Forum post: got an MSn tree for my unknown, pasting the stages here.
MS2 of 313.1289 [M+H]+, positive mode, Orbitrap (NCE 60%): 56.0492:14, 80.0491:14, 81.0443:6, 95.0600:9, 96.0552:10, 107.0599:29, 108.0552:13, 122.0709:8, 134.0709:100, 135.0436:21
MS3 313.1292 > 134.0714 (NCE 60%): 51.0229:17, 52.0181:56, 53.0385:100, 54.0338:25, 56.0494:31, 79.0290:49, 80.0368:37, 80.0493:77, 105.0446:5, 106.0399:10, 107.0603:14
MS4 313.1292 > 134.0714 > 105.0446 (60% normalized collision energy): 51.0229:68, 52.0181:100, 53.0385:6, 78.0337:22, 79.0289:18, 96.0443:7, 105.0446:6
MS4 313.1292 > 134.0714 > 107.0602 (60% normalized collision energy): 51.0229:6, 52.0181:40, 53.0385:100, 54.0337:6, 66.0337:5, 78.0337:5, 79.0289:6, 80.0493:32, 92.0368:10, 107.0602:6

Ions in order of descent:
C16H17N4O3+ -(C9H9NO3)-> C7H8N3+ -(CH3N)-> C6H5N2+
C16H17N4O3+ -(C9H9NO3)-> C7H8N3+ -(CHN)-> C6H7N2+
Question: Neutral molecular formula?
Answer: C16H16N4O3
Question: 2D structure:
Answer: O=C(Cc1ccc2c(c1)OCO2)N1CC(Nc2ccncn2)C1
